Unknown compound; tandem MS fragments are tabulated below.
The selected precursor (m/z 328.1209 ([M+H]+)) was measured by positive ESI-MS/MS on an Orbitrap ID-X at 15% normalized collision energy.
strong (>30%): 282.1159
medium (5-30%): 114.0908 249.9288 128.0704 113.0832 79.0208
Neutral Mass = 327.1140
Precursor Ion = C15H22NO5S+
Fragments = 282.1159 C14H20NO3S+, 128.0704 C6H10NO2+, 114.0908 C6H12NO+, 113.0832 C6H11NO+
Neutral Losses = CH2O2 (formic acid (or H2O + CO)) to 282.1159
Formula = C15H21NO5S
Rdbe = 6
Groups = carboxylic acid; sulfonamide; benzene ring
Smiles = CCc1ccccc1S(=O)(=O)NC(CC1CCOC1)C(=O)O
